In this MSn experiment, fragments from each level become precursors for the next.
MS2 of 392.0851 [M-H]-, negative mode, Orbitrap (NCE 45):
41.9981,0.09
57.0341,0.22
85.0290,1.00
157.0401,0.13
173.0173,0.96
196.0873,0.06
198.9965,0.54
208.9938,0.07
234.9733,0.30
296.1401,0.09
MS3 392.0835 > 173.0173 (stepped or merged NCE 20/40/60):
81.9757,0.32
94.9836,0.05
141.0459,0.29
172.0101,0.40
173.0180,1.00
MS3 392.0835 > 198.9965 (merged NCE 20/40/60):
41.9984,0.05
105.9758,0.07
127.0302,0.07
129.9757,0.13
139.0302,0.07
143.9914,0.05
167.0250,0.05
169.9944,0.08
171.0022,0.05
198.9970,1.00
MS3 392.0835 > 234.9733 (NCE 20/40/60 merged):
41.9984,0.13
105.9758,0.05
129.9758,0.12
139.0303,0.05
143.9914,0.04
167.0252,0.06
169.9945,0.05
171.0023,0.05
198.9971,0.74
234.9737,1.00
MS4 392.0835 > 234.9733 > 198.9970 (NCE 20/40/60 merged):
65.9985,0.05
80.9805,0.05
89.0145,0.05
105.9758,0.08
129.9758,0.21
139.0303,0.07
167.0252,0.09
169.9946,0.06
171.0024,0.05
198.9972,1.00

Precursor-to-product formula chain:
C18H19ClN3O3S- -(C9H14ClNO3)-> C9H5N2S-
C18H19ClN3O3S- -(C8H16ClNO2)-> C10H3N2OS-
C18H19ClN3O3S- -(C8H15NO2)-> C10H4ClN2OS- -(ClH)-> C10H3N2OS-
Q: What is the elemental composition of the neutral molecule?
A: C18H20ClN3O3S
Q: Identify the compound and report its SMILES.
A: CC1CN(C(=O)Nc2cccnc2-c2ccc(Cl)s2)CC2(CCOC2)O1
